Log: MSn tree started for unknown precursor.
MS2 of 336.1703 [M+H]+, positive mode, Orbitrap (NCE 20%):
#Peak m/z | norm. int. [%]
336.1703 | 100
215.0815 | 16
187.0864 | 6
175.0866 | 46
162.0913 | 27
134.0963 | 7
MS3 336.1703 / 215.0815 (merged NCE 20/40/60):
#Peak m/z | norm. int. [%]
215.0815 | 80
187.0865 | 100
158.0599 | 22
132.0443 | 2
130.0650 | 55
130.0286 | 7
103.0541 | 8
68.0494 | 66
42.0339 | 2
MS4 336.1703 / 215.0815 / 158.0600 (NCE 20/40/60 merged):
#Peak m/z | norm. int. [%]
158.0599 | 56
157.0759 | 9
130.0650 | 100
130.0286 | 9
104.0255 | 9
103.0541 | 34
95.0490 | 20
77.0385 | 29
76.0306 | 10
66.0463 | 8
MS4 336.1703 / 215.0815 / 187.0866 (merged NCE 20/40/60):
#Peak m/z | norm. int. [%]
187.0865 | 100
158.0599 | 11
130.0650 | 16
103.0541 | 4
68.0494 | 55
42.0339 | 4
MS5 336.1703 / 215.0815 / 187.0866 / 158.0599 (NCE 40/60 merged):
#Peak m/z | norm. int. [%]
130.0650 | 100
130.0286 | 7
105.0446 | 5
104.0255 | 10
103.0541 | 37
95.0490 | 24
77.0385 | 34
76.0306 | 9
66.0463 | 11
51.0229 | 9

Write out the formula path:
C20H22N3O2+, minus C8H11N gives C12H11N2O2+, minus C2H3NO gives C10H8NO+
C20H22N3O2+, minus C8H11N gives C12H11N2O2+, minus CO gives C11H11N2O+, minus CH3N gives C10H8NO+
Formula	C20H21N3O2
Smiles	CCc1nc(OCC(=O)N(CC)c2ccccc2)c2ccccc2n1
Name	N-ethyl-2-[(2-ethylquinazolin-4-yl)oxy]-N-phenylacetamide
